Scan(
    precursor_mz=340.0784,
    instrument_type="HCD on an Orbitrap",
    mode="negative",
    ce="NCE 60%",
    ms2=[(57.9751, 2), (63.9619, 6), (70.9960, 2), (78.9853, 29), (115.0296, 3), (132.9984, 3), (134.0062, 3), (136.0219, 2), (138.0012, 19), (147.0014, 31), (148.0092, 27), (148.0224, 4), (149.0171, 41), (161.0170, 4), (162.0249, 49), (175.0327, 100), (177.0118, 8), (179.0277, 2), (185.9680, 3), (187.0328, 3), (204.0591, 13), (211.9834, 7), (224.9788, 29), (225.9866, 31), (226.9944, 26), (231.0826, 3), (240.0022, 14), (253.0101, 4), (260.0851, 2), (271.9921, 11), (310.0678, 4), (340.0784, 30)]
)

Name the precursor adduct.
[M-H]-
Candidate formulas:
C14H22ClF2NS2 (+1.9 ppm), C19H13F2NO3 (-2.0 ppm), C14H19N3O3S2 (-3.2 ppm), C10H16FN3O9 (-4.0 ppm); 41 CHNOPSFCl formulas within 5 ppm
What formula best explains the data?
C14H19N3O3S2
Best-matching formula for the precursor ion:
C14H18N3O3S2-
For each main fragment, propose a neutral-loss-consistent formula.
225.9866 C8H6N2O2S2-; 224.9788 C8H5N2O2S2-; 175.0327 C9H7N2S-; 162.0249 C8H6N2S-; 149.0171 C7H5N2S-; 148.0092 C7H4N2S-; 147.0014 C7H3N2S-; 78.9853 CH3O2S-
Proposed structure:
CS(=O)(=O)c1cccc2sc(NCCN3CCOCC3)nc12
